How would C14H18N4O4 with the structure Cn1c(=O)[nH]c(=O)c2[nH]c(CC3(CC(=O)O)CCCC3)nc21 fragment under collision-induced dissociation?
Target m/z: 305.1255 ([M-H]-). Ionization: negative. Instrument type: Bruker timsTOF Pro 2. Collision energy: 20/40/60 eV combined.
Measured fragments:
108.0563 21
135.0439 76
136.0522 78
163.0263 168 C6H3N4O2-
164.0336 72
178.0497 277
179.0570 153 C7H7N4O2-
218.1301 140
245.1048 61 C12H13N4O2-
246.1117 32
261.1364 353 C13H17N4O2-
287.1153 112 C14H15N4O3-
305.1261 999 C14H17N4O4-
CCS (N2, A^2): 170.1
